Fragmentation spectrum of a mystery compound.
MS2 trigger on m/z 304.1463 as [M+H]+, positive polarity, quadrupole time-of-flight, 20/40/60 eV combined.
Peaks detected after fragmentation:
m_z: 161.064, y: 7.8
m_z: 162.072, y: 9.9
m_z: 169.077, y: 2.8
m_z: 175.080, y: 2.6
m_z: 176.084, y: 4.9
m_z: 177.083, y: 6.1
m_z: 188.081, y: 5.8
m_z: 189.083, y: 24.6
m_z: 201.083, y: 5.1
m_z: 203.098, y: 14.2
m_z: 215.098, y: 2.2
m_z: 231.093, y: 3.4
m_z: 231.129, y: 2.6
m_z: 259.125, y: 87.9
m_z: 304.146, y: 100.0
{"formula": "C16H18FN3O2", "smiles": "Fc1ccc2nc(C)cc(N3CCCC(O)(C(N)=O)C3)c2c1"}
